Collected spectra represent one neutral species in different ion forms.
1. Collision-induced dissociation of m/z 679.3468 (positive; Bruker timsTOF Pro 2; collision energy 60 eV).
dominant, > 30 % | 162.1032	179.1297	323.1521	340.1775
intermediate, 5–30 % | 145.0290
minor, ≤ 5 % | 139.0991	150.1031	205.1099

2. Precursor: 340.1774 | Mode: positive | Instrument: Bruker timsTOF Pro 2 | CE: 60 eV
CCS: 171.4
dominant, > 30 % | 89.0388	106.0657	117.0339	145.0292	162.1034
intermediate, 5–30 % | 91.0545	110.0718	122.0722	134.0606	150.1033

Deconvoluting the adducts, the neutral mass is 339.1698 from 679.3468 as [2M+H]+, 339.1701 from 340.1774 as [M+H]+.
- Provide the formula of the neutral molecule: C18H21N5O2
- Annotated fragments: from the [2M+H]+ precursor, 340.1775 C18H22N5O2+; 323.1521 C18H19N4O2+; 179.1297 C9H15N4+; 162.1032 C9H12N3+; 145.0290 C9H5O2+
- Candidate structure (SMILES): NC(=O)c1ccc(CC(=O)NCc2nnc(C3CC3)n2C2CC2)cc1
- What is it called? 4-({[(4,5-dicyclopropyl-4H-1,2,4-triazol-3-yl)methyl]carbamoyl}methyl)benzamide
